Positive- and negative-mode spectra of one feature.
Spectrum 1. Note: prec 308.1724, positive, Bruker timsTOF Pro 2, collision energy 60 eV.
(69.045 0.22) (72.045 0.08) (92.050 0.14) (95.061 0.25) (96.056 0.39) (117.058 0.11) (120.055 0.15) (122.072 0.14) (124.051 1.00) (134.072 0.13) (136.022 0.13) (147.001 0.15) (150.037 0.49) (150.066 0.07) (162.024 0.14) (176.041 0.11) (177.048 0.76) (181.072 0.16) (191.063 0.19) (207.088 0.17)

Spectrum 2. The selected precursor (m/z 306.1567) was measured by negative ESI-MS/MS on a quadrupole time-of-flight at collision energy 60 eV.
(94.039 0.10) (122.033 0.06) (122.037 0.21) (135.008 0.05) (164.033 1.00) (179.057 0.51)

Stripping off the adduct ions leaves 307.1651 from 308.1724 as [M+H]+, 307.1640 from 306.1567 as [M-H]-.
Q: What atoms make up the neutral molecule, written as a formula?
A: C14H21N5O3
Q: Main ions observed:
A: from the [M-H]- precursor, 179.057 C7H7N4O2-
Q: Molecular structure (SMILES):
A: CC(C(=O)NC(C)(C)C)n1cnc2c1c(=O)n(C)c(=O)n2C
